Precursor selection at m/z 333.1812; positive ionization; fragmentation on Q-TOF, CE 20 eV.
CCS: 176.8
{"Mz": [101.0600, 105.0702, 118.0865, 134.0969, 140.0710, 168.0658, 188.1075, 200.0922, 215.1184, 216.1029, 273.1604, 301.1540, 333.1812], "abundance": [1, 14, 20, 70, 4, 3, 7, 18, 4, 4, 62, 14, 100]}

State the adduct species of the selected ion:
[M+H]+
Deduce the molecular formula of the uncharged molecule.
C18H24N2O4
Compound:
methyl 2-methyl-2-{[5-oxo-1-(2-phenylethyl)pyrrolidin-3-yl]formamido}propanoate
What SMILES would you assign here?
COC(=O)C(C)(C)NC(=O)C1CC(=O)N(CCc2ccccc2)C1
